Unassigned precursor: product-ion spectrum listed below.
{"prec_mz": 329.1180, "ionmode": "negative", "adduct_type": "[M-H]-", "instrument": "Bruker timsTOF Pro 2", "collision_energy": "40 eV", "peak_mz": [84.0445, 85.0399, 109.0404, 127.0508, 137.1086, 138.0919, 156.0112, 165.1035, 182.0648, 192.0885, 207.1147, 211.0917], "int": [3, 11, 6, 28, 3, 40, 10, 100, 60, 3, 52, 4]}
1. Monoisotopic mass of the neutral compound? 330.1249
2. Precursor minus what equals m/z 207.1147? C3H6O3S
3. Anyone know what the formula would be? C14H22N2O5S
4. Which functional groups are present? carboxylic acid, amide, methoxy, thioether, piperidine
5. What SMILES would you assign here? C(=O)(O)C1(COC)CCN(C(=O)C2CSCN2C(C)=O)CC1
